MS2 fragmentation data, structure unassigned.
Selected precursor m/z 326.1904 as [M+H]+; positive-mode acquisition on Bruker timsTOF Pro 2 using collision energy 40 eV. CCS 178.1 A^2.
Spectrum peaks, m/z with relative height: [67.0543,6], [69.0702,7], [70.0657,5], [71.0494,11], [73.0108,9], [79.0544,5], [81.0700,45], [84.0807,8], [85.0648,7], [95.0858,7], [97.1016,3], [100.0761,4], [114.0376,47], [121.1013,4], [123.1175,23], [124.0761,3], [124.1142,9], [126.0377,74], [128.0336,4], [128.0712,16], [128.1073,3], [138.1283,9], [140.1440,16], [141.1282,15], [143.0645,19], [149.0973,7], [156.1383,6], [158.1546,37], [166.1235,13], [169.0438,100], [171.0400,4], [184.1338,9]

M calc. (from [M+H]+): 326.1904 - 1.0073 = 325.1831 Da
Filtering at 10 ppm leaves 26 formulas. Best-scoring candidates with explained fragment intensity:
C13H28FN3O3S -1.3 ppm, 60%
C16H27N3O2S +2.2 ppm, 97%
C14H29FNO4P +4.0 ppm, 64%
C9H24FN9OS +7.0 ppm, 72%
Formula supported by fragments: C16H27N3O2S, +2.2 ppm, RDBE 5.
Explaining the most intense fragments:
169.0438 C7H9N2OS+, loss of C9H19NO
158.1546 C9H20NO+, loss of C7H8N2OS
143.0645 C6H11N2S+, loss of C10H17NO2
126.0377 C6H8NS+, loss of C10H20N2O2
123.1175 C9H15+, loss of C7H13N3O2S
114.0376 C5H8NS+, loss of C11H20N2O2
81.0700 C6H9+, loss of C10H19N3O2S
Here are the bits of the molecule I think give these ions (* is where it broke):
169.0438 *C(=O)NCCc1ncc(C)s1
158.1546 *N1CCCC1(CO)CC(C)C
143.0645 *NCCc1ncc(C)s1
126.0377 *CCc1ncc(C)s1
The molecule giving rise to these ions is Cc1cnc(CCNC(=O)N2CCCC2(CO)CC(C)C)s1 (C16H27N3O2S).
